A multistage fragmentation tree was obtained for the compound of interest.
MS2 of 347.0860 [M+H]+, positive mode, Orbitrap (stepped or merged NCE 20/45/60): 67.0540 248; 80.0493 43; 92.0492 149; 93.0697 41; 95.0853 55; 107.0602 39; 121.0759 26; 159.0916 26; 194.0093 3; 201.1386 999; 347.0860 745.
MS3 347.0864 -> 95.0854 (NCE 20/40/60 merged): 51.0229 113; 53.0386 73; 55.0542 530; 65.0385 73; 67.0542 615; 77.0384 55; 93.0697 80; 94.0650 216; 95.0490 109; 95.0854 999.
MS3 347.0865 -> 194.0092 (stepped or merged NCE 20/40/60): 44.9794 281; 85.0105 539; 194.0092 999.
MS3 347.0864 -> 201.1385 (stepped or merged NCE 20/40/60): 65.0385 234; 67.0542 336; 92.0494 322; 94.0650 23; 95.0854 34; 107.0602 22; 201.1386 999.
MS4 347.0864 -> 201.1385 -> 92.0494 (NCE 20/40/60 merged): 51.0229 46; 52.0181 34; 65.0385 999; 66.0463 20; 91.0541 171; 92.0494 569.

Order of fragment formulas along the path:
C16H20BrN4+ -(C9H9BrN4)-> C7H11+
C16H20BrN4+ -(C3H3BrN2)-> C13H17N2+ -(C7H11N)-> C6H6N+
Q: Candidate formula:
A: C16H19BrN4
Q: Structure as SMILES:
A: c1cnccc1CN1C2CCC1CC(n1cc(Br)cn1)C2
